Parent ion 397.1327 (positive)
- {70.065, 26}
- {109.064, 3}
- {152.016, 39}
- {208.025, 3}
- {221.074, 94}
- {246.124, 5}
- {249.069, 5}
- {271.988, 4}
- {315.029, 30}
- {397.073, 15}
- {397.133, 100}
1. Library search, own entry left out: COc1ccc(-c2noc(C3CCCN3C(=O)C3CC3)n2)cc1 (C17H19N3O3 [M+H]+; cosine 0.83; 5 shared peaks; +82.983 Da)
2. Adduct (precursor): [M+H]+
3. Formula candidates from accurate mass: C20H20N4O3S (-0.5 ppm), C9H23ClF2N8O3S (-4.1 ppm), C18H25N2O4PS (-4.6 ppm); 79 CHNOPSFCl formulas within 5 ppm
4. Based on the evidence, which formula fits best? C20H20N4O3S
5. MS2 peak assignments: 221.074 C11H13N2OS+; 152.016 C7H6NOS+; 70.065 C4H8N+
6. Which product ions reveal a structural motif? 70.065 = pyrrolinium (proline/pyrrolidine immonium)
7. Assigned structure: C(=O)(CSc1ccncc1)N1CCCC1c1nc(-c2ccccc2OC)no1
8. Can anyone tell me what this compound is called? 1-{2-[3-(2-METHOXYPHENYL)-1,2,4-OXADIAZOL-5-YL]PYRROLIDIN-1-YL}-2-(PYRIDIN-4-YLSULFANYL)ETHAN-1-ONE
9. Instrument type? Orbitrap ID-X
10. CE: NCE 20%
